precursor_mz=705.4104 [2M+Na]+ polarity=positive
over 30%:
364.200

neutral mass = 341.2103
formula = C20H27N3O2
fragments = 364.200 C20H27N3NaO2+
instrument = Bruker timsTOF Pro 2
collision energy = 40 eV
ccs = 274.4
